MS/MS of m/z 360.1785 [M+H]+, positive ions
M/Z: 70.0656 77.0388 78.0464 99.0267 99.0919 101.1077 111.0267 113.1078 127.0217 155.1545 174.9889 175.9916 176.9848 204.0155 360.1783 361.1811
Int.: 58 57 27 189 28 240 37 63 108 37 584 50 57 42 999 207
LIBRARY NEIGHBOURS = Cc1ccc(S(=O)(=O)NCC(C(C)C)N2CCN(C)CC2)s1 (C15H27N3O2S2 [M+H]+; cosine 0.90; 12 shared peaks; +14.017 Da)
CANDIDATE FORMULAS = C24H25NS (+1.3 ppm), C21H26FNOS (-1.9 ppm), C16H29N3O2S2 (+3.1 ppm), C11H21F4N7O2 (+5.4 ppm), C17H30NO3PS (+7.9 ppm); 56 CHNOPSFCl formulas within 10 ppm
FORMULA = C16H29N3O2S2
SMILES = CCc1ccc(S(=O)(=O)NCC(C(C)C)N2CCN(C)CC2)s1
INSTRUMENT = Bruker timsTOF Pro 2
COLLISION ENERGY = 20/40/60 eV combined
CCS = 183.7
